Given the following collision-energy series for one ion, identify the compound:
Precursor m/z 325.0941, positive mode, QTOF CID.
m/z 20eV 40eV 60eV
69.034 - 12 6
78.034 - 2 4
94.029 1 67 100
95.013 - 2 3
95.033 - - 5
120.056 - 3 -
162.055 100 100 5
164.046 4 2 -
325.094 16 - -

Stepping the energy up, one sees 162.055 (C9H8NO2+) lose its lead to 94.029 (C5H4NO+).
{"adduct": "[M+H]+", "formula": "C16H12N4O4", "name": "4-{[2-(furan-2-yl)-5-methyl-1,3-oxazol-4-yl]methyl}-3-(pyridin-2-yl)-4,5-dihydro-1,2,4-oxadiazol-5-one", "smiles": "Cc1oc(-c2ccco2)nc1Cn1c(-c2ccccn2)noc1=O"}
